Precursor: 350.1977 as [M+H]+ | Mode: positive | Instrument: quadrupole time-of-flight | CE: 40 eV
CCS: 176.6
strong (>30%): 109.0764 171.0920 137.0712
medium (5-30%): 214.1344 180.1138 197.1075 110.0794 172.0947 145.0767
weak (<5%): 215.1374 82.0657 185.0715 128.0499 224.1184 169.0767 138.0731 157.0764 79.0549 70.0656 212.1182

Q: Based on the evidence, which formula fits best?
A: C20H23N5O
Q: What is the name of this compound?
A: 2-(3,5-dimethyl-1H-pyrazol-1-yl)-1-[4-(quinolin-2-yl)piperazin-1-yl]ethan-1-one
Q: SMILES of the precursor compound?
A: Cc1cc(C)n(CC(=O)N2CCN(c3ccc4ccccc4n3)CC2)n1
